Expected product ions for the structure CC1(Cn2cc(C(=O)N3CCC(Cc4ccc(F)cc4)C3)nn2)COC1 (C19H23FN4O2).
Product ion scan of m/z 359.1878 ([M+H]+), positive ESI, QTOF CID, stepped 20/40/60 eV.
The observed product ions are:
strong (>30%): 109.046 154.087 178.104 247.125 331.182 359.189
medium (5-30%): 82.030 85.066 94.066 96.082 135.061 149.077 163.093 180.119 192.119 206.098
